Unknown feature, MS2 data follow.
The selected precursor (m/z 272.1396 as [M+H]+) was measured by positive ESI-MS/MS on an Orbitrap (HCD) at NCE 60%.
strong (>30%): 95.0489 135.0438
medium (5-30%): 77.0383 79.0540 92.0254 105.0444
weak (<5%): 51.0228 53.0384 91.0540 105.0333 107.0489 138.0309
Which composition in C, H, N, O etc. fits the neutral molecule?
C15H17N3O2
Annotated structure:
COc1ccccc1C(=O)Nc1n[nH]c(C2CC2)c1C
